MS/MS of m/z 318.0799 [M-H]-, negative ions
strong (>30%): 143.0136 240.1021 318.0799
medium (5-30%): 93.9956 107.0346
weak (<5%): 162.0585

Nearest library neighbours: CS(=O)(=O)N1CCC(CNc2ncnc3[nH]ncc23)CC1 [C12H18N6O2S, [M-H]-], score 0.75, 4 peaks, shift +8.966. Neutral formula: C11H18ClN5O2S. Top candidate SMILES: CS(=O)(=O)NC1CCCC1CNc1ncnc(N)c1Cl. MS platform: Bruker timsTOF Pro 2. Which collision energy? stepped 20/40/60 eV. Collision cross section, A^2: 192.4.
